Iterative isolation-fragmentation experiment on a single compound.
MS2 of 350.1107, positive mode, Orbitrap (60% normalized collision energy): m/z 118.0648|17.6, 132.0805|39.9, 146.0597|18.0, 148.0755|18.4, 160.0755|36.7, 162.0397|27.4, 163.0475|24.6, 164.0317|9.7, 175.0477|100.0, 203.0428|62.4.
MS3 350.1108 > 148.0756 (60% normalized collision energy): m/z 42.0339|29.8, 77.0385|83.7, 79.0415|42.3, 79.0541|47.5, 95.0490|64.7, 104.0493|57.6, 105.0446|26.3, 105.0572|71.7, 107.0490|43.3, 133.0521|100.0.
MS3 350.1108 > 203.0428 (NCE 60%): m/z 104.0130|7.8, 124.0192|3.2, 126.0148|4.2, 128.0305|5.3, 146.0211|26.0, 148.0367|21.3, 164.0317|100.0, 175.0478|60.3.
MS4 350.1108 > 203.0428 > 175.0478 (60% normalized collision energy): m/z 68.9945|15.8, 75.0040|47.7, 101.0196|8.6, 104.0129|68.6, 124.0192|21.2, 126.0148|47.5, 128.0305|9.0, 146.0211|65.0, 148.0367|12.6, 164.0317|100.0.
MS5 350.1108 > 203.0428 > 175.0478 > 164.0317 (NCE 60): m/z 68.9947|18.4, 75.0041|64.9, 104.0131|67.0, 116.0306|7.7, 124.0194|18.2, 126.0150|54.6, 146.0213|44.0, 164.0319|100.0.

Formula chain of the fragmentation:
C17H15F3N3O2+ -(C8H5F3N2O)-> C9H10NO+
C17H15F3N3O2+ -(C9H9NO)-> C8H6F3N2O+ -(CO)-> C7H6F3N2+
Adduct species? [M+H]+
MolecularFormula: C17H14F3N3O2
What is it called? EiM08-38356
What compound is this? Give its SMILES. Cn1ccc2c(OCC(=O)Nc3ccc(C(F)(F)F)cn3)cccc21
